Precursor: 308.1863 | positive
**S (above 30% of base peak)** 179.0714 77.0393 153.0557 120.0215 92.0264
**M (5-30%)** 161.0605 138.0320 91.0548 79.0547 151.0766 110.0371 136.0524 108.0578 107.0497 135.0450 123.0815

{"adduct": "[M+H]+", "formula": "C17H25NO4", "fragments": "179.0714 C10H11O3+, 153.0557 C8H9O3+, 120.0215 C7H4O2+, 92.0264 C6H4O+, 77.0393 C6H5+", "rdbe": "6", "smiles": "COc1cc(CN2CCCCC(CO)C2)cc2c1OCCO2", "instrument": "Bruker timsTOF Pro 2", "collision_energy": "60 eV", "ccs": "174.7"}
